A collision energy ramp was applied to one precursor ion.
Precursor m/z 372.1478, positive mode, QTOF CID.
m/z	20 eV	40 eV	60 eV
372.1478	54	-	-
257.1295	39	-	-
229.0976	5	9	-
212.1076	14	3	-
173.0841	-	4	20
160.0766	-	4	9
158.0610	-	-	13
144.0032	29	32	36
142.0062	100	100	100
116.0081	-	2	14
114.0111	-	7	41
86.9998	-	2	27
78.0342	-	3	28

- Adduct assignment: [M+H]+
- Elemental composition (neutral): C20H22ClN3O2
- Predicted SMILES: COc1ccc2[nH]cc(C3CCN(C(=O)c4cc(Cl)cn4C)CC3)c2c1
